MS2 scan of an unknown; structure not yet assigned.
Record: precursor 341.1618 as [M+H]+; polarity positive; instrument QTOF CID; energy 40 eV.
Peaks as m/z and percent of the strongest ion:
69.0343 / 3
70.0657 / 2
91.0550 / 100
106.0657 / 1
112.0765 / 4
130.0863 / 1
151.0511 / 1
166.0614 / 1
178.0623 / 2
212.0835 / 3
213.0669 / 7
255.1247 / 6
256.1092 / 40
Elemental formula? C18H20N4O3. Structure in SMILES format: CC1CC(=O)NCCN1C(=O)c1ccc(=O)n(Cc2ccccc2)n1.
